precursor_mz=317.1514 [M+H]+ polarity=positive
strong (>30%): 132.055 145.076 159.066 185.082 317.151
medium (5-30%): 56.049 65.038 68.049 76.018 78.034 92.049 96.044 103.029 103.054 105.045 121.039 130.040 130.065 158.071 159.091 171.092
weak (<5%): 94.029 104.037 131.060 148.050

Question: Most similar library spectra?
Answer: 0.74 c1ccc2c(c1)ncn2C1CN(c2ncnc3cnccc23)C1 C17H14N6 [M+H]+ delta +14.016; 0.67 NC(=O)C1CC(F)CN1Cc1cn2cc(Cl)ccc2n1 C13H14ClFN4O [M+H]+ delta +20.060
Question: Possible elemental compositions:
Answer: C14H27ClF2OS (+0.6 ppm), C18H16N6 (+1.5 ppm), C12H26FO6P (-3.1 ppm); 26 CHNOPSFCl formulas within 5 ppm
Question: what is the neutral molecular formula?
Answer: C18H16N6
Question: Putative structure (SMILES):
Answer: Cc1nc2ccccc2n1C1CN(c2ncnc3ncccc23)C1
Question: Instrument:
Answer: Orbitrap ID-X, MSn scans merged into one pseudo-MS2
Question: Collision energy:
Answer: merged NCE 20/40/45/60
